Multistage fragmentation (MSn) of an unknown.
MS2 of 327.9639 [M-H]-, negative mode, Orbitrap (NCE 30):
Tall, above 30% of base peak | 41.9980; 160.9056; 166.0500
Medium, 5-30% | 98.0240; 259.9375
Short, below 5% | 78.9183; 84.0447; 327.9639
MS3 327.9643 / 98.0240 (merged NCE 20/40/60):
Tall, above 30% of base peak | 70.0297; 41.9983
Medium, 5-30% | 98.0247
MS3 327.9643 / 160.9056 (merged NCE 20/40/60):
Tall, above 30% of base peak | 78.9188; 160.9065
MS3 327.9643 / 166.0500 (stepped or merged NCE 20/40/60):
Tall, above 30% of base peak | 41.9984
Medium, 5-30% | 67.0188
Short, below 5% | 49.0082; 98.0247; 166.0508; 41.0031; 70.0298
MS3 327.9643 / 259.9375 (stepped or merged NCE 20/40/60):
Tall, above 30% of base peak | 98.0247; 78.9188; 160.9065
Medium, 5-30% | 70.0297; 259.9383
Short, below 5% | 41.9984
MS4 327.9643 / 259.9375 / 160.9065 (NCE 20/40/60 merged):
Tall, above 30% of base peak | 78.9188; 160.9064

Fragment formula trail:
C12H11BrNO3S-, minus C8H7BrOS gives C4H4NO2-
C12H11BrNO3S-, minus C8H9NO3 gives C4H2BrS-
C12H11BrNO3S-, minus C4H3BrS gives C8H8NO3-
C12H11BrNO3S-, minus C4H4O gives C8H7BrNO2S-, minus C4H5NO2 gives C4H2BrS-
FORMULA: C12H12BrNO3S
SMILES: CC(O)(CNC(=O)c1cc(Br)cs1)c1ccco1
